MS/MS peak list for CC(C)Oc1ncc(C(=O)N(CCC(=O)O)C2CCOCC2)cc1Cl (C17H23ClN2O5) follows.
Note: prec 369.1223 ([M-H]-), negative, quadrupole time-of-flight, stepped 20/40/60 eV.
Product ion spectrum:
297.102;100
127.991;61
369.123;18
170.038;16
